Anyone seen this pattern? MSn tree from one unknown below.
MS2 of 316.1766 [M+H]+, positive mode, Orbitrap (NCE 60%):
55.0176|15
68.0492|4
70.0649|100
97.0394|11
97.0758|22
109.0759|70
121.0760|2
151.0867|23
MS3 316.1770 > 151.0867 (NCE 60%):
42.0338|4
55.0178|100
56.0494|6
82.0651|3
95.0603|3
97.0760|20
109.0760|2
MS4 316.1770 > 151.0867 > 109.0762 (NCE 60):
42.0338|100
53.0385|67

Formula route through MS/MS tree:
C16H22N5O2+ -(C8H11N3O)-> C8H11N2O+ -(C2H2O)-> C6H9N2+
Chemical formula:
C16H21N5O2
Output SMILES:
Cc1n[nH]c(C)c1CCC(=O)N1CCC(Oc2cccnn2)C1
